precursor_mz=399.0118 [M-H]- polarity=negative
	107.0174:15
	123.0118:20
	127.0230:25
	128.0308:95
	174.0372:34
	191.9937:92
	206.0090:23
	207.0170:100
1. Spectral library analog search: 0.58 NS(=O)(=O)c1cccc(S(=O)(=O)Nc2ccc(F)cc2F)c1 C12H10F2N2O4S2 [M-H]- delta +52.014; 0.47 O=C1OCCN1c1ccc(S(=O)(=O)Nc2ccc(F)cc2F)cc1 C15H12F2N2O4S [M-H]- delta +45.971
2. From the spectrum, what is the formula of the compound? C16H14F2N2O2S3
3. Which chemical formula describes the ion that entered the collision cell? C16H13F2N2O2S3-
4. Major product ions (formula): 191.9937 C6H4F2NO2S-
5. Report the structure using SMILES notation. CCc1nc(-c2cc(S(=O)(=O)Nc3ccc(F)cc3F)c(C)s2)cs1
6. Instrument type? Orbitrap ID-X
7. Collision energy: 60% (normalized)
